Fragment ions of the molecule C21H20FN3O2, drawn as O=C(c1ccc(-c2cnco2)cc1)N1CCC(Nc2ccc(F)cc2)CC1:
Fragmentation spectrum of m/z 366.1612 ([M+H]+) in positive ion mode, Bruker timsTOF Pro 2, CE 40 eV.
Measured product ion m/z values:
89.039;6,116.050;4,144.045;6,172.040;100
Collision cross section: 191.6
